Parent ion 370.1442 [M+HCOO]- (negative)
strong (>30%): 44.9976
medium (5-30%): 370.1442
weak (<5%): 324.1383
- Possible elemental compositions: C15H23N3O3S (0.0 ppm), C13H25F2N3S2 (+0.6 ppm), C13H25FNO5P (+1.7 ppm), C16H16FN7 (+2.7 ppm), C17H24ClNO3 (+4.7 ppm); 16 CHNOPSFCl formulas within 5 ppm
- What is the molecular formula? C15H23N3O3S
- Resolved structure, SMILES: CS(=O)(=O)N1CCC(CNC(=O)NCc2ccccc2)CC1
- Instrument: Orbitrap ID-X
- Energy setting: NCE 15
